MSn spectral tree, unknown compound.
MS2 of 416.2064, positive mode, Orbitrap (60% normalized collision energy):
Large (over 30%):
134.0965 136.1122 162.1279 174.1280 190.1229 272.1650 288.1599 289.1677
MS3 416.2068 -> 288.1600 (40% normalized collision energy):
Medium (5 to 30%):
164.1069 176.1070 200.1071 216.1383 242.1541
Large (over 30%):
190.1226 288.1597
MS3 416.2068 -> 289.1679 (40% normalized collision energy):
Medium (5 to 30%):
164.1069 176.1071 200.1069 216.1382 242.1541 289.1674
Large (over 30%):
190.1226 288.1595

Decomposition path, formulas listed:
C23H30NO6+ -(C6H8O3)-> C17H22NO3+
C23H30NO6+ -(C6H7O3)-> C17H23NO3+
- Precursor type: [M+H]+
- Formula: C23H29NO6
- Assign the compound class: Organoheterocyclic compounds > Azepanes
- NPClassifier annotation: Alkaloids; Ornithine alkaloids
- What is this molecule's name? Protostemotinine
- Best-matching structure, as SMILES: COC1=C(C)C(=O)OC12C(=O)C(C)=C1CCCCN3C(C4CC(C)C(=O)O4)CCC132
- Which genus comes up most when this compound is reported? Stemona
